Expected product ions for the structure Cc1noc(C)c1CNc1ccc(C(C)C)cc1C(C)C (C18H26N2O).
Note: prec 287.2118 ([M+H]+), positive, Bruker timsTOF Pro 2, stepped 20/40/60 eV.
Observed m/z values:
strong (>30%): 110.061 [C6H8NO+]
medium (5-30%): 68.050 [C4H6N+] 148.113 [C10H14N+] 176.144 [C12H18N+] 178.160 [C12H20N+]
weak (<5%): 162.128 [C11H16N+] 245.165 [C15H21N2O+]
Ion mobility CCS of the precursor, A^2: 175.3
